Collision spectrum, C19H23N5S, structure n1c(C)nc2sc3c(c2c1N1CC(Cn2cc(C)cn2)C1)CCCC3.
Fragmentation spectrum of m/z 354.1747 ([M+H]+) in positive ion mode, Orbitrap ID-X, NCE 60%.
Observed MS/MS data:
94.0645 27
95.0599 104
123.0911 21
135.0912 301
163.0320 45
174.0368 259
191.0634 50
203.0634 134
204.0587 77
218.0743 22
232.0901 999
244.0901 147
272.1215 549
